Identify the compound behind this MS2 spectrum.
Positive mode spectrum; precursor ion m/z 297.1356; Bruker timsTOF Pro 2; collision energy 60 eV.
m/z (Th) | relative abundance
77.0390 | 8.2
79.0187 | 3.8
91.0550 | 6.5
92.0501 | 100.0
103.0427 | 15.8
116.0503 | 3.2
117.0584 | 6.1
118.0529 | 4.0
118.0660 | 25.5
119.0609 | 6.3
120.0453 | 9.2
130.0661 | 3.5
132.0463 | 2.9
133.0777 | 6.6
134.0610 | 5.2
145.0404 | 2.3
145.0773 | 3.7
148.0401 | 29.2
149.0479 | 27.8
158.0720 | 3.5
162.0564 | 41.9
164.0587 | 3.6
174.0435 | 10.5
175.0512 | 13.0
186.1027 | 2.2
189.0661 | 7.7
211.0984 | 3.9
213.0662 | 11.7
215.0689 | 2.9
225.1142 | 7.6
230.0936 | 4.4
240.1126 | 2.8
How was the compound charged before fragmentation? [M+H]+
Provide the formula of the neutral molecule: C16H16N4O2
Propose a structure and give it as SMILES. Cc1cc(Nc2ccc3c(c2)oc(=O)n3C)nc(C2CC2)n1
